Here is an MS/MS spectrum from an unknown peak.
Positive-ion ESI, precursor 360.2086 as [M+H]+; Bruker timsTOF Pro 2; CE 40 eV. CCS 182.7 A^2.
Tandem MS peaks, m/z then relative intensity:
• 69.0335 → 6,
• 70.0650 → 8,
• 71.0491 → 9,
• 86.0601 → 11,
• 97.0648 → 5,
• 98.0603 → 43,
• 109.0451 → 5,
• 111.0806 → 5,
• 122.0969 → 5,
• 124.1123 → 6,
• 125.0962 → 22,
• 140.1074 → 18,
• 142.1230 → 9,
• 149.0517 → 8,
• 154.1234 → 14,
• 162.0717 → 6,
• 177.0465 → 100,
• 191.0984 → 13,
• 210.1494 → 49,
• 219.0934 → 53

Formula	C20H26FN3O2
Smiles	Cc1ccc(-c2noc(CCCN3CCC(C4(O)CC4)CC3)n2)cc1F
